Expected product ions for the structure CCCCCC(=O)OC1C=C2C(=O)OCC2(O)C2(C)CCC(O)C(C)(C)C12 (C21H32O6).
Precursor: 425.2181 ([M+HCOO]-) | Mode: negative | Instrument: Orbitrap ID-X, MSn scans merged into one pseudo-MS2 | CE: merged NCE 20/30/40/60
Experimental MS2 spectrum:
mz[44.9979]=100
mz[115.0763]=13
mz[425.2167]=9
mz[361.2001]=9
mz[263.1277]=4
mz[345.1687]=2
